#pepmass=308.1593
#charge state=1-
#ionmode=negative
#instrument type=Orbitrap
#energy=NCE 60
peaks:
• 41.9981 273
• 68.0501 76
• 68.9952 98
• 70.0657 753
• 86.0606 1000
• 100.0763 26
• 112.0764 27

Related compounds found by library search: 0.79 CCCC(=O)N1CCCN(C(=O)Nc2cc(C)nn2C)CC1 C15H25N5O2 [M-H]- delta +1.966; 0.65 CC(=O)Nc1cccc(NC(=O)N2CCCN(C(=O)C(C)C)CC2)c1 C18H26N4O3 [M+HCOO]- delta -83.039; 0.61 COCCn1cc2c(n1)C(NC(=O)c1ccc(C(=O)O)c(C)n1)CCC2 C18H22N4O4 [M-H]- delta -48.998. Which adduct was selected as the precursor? [M-H]-. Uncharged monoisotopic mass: 309.1664. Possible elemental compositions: C13H22F3N3O2 (+0.5 ppm), C11H19N9O2 (+1.3 ppm), C16H24FN3S (-3.0 ppm); 10 CHNOPSFCl formulas within 5 ppm. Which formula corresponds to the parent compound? C13H22F3N3O2. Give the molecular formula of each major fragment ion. 86.0606 C4H8NO-, 70.0657 C4H8N-, 68.9952 CF3-, 68.0501 C4H6N-, 41.9981 CNO-. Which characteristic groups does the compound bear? amide, urea, trifluoromethyl. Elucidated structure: CC(C)C(=O)N1CCCN(C(=O)NC(C)C(F)(F)F)CC1. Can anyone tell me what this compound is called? 4-(2-methylpropanoyl)-N-(1,1,1-trifluoropropan-2-yl)-1,4-diazepane-1-carboxamide.
